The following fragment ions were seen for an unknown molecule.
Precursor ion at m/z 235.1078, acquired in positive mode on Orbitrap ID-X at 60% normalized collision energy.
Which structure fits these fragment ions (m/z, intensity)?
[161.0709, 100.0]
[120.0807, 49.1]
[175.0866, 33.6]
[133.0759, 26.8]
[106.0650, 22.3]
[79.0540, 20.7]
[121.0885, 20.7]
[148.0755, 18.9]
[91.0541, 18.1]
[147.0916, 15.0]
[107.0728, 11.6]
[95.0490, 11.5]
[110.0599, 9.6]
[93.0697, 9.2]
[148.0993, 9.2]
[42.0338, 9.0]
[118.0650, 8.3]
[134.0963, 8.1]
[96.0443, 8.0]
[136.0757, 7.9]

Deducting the [M+H]+ adduct from the precursor gives 235.1078 - 1.0073 = 234.1005 Da.
5 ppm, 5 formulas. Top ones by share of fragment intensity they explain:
C12H14N2O3 +0.3 ppm, 100%
C10H16F2N2S +1.3 ppm, 43%
C6H15N6O2P +4.8 ppm, 96%
Selected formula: C12H14N2O3 (error +0.3 ppm, RDBE 7).
My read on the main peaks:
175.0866 C10H11N2O+, loss of acetic acid (C2H4O2)
161.0709 C9H9N2O+, loss of C3H6O2 (methyl acetate or propionic acid)
148.0993 C9H12N2+, loss of C3H3O3
147.0916 C9H11N2+, loss of C3H4O3
133.0759 C8H9N2+, loss of C4H6O3
Here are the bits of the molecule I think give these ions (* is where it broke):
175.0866 *Cc1c(C)nc2onc(C)c2c1C
161.0709 *c1c(C)nc2onc(C)c2c1C
Everything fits 3-{trimethyl-[1,2]oxazolo[5,4-b]pyridin-5-yl}propanoic acid, C12H14N2O3, SMILES Cc1nc2onc(C)c2c(C)c1CCC(=O)O.
